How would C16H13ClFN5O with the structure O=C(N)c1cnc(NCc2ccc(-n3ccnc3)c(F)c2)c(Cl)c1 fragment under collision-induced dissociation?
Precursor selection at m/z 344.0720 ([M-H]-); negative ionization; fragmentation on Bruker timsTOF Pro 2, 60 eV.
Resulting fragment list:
strong (>30%): 91.0300 141.0460
medium (5-30%): 90.0352 134.0365 135.0366 161.0522 166.0420 243.0682
Ion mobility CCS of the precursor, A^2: 183.2
